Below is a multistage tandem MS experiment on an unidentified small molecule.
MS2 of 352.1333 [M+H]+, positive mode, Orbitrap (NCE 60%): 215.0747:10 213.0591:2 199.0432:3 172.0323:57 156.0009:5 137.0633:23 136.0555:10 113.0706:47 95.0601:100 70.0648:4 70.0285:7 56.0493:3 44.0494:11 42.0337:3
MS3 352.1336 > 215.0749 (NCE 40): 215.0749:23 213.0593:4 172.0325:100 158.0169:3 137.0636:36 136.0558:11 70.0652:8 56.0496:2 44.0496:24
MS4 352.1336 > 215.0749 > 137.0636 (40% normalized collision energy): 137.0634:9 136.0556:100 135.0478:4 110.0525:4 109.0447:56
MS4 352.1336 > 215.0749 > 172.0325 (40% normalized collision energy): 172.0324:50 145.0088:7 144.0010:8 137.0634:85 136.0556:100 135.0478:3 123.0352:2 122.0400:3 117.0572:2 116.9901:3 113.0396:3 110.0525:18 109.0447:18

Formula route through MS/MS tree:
C16H20ClFN5O+ -(C6H7N3O)-> C10H13ClFN2+ -(C2H5ClN)-> C8H8FN+
C16H20ClFN5O+ -(C6H7N3O)-> C10H13ClFN2+ -(C2H5N)-> C8H8ClFN+
Determine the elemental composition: C16H19ClFN5O
Give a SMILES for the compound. Cc1cc(CNC(=O)N2CCN(c3ccc(F)cc3Cl)CC2)n[nH]1
Name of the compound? 4-(2-chloro-4-fluorophenyl)-N-[(3-methyl-1H-pyrazol-5-yl)methyl]piperazine-1-carboxamide
